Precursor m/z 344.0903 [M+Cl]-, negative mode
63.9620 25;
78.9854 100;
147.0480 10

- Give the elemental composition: C13H21F2NO3S
- Fragment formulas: 147.0480 C6H11O2S-; 78.9854 CH3O2S-; 63.9620 O2S-
- Sum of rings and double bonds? 3
- Best-matching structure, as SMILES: O=C(CS(=O)(=O)C1CCCC1)NC1CCC(F)(F)CC1
- Which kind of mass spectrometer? Orbitrap ID-X
- CE: 60% (normalized)
